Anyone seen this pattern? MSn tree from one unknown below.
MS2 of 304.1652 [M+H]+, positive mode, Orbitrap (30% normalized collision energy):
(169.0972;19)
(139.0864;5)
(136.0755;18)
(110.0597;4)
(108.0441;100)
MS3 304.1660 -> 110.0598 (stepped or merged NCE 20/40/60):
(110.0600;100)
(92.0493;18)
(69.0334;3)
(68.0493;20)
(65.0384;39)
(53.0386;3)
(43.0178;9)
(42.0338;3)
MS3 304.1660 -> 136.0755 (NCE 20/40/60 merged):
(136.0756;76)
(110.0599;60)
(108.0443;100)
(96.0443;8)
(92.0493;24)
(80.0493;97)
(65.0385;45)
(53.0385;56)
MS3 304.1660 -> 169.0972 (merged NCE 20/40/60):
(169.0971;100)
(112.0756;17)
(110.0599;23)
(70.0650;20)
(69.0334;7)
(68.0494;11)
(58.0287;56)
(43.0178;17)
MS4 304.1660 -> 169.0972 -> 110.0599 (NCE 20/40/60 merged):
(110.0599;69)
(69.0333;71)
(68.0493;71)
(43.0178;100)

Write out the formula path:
C16H22N3O3+ -(C10H14N2O2)-> C6H8NO+
C16H22N3O3+ -(C8H12N2O2)-> C8H10NO+
C16H22N3O3+ -(C8H9NO)-> C8H13N2O2+ -(C2H5NO)-> C6H8NO+
Predicted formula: C16H21N3O3. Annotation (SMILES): CCOc1ncccc1CN(C)C(=O)Cc1c(C)noc1C. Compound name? 2-(3,5-DIMETHYL-1,2-OXAZOL-4-YL)-N-[(2-ETHOXYPYRIDIN-3-YL)METHYL]-N-METHYLACETAMIDE.
